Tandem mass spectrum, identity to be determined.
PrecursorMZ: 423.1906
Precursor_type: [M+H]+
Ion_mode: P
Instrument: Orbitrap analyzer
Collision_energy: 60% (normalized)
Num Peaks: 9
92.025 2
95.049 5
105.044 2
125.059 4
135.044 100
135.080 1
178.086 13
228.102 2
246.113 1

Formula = C24H26N2O5
Smiles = COc1ccc(C(=O)N2CCn3cccc3C2c2cc(OC)c(OC)c(OC)c2)cc1
